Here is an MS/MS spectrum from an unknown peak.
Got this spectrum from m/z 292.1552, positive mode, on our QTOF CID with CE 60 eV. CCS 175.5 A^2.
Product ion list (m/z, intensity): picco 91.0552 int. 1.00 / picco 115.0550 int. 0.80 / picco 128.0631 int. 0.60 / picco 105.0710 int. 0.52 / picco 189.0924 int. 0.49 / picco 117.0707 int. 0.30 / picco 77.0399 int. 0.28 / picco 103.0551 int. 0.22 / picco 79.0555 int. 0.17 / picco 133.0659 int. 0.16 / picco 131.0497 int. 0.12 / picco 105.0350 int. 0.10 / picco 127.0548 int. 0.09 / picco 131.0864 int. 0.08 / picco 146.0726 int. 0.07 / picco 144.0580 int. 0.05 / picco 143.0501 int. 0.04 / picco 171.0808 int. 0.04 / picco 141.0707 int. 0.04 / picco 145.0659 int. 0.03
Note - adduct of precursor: [M+H]+
Proposed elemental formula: C16H21NO4
Annotation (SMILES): CC(CC(=O)O)NC(=O)c1ccc(C2CCOCC2)cc1
